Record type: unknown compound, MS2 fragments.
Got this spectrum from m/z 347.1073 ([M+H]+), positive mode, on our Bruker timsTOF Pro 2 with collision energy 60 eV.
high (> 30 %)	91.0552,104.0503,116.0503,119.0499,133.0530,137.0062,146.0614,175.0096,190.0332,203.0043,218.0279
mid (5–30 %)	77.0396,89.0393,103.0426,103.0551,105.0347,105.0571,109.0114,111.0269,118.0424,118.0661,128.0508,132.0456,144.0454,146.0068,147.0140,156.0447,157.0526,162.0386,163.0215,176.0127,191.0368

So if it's [M+H]+, the molecule itself is 347.1073 - 1.0073 = 346.1000 Da.
Exam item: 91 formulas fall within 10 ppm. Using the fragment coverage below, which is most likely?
C14H19FN2O5S +0.4 ppm, 86%
C10H18N8O2S2 +1.8 ppm, 90%
C15H15FN6OS -3.4 ppm, 93%
C17H18N2O4S +3.7 ppm, 98%
Scoring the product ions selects C17H18N2O4S (mass error +3.7 ppm, RDBE 10).
My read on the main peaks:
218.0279 C11H8NO2S+, loss of C6H11NO2
203.0043 C10H5NO2S+, loss of C7H14NO2
190.0332 C10H8NOS+, loss of C7H11NO3
175.0096 C9H5NOS+, loss of C8H14NO3
147.0140 C8H5NS+, loss of C9H14NO4
105.0347 C7H5O+, loss of C10H14N2O3S
104.0503 C7H6N+, loss of C10H13NO4S
91.0552 C7H7+, loss of C10H12N2O4S
77.0396 C6H5+, loss of C11H14N2O4S; phenyl
These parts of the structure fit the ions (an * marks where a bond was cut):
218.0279 *C(=O)c1csc(-c2ccccc2OC)n1
203.0043 *Oc1ccccc1-c1nc(C(*)=O)cs1
190.0332 *c1csc(-c2ccccc2OC)n1
175.0096 *Oc1ccccc1-c1nc(*)cs1
Confirmed: COc1ccccc1-c1nc(C(=O)N2CCC(C)(C(=O)O)C2)cs1 (C17H18N2O4S).
